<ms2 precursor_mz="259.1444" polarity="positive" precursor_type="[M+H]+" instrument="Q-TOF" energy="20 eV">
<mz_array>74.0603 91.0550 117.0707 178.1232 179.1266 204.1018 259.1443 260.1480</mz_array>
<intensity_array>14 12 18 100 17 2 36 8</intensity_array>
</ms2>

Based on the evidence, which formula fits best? C15H18N2O2. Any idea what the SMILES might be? C#CCNC(=O)N1CCOC(Cc2ccccc2)C1. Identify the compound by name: 2-benzyl-N-(prop-2-yn-1-yl)morpholine-4-carboxamide.
